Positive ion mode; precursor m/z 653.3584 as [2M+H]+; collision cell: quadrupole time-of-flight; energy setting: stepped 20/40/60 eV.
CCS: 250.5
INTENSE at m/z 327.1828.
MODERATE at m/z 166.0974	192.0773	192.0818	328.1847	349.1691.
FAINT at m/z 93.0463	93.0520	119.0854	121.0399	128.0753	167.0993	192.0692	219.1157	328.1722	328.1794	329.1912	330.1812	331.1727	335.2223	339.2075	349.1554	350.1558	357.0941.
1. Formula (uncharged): C18H22N4O2
2. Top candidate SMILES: CCc1ccccc1CNC(=O)Nc1ccnc(C(=O)N(C)C)c1
